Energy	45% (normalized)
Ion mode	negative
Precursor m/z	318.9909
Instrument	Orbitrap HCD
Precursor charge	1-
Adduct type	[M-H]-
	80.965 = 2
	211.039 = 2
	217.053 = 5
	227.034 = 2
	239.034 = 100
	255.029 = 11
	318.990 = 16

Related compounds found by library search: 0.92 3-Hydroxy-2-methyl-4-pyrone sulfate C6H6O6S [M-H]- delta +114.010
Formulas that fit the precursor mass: C9H9ClN4O5S (-0.1 ppm), C14H8O7S (-2.8 ppm), C12H2F2N4O5 (-3.6 ppm), C9H5N8O2PS (-3.8 ppm), C12H7F3O5S (+4.8 ppm); 47 CHNOPSFCl formulas within 5 ppm
What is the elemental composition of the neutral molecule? C14H8O7S
Fragmentation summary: 239.034 C14H7O4-
How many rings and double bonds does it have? 11
Class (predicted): Benzenoids > Anthracenes > Anthraquinones
Please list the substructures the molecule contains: ketone; phenol; sulfonic acid; benzene ring
Q: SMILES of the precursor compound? O=C1c2ccccc2C(=O)c2c1cc(S(=O)(=O)O)c(O)c2O
Compound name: 3-Alizarinsulfonic acid
